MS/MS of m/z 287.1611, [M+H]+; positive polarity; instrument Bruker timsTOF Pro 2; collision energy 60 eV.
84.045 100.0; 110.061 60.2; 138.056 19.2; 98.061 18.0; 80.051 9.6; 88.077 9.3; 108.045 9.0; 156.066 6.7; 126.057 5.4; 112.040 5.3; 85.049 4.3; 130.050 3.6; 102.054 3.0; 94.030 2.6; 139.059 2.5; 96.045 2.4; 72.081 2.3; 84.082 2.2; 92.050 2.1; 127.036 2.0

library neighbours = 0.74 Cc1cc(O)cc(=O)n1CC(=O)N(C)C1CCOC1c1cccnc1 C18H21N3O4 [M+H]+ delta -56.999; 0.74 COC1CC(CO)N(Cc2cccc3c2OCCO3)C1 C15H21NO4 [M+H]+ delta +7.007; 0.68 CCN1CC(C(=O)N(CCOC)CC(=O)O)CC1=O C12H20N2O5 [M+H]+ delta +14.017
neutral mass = 286.1529
formula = C13H22N2O5
precursor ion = C13H23N2O5+
rdbe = 4
smiles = COCCC(NC(=O)C1CC(=O)N(C(C)C)C1)C(=O)O
